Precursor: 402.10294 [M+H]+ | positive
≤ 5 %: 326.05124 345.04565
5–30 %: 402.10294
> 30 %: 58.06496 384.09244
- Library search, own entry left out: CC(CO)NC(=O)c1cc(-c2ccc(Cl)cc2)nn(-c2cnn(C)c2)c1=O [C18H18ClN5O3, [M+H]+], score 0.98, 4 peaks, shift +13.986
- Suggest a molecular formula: C20H17ClFN3O3
- Identify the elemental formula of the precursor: C20H18ClFN3O3+
- Exercise: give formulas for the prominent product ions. 384.09244 C20H16ClFN3O2+, 58.06496 C3H8N+
- SMILES: CC(CO)NC(=O)c1cc(-c2ccc(Cl)cc2)nn(-c2cccc(F)c2)c1=O
- Instrument: Orbitrap ID-X
- Energy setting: NCE 15%
